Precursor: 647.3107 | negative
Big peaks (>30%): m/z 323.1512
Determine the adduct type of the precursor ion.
[2M-H]-
What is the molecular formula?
C18H20N4O2
What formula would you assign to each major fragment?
323.1512 C18H19N4O2-
Count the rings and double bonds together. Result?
11
Which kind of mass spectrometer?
Bruker timsTOF Pro 2
Which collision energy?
40 eV
CCS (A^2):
255.0
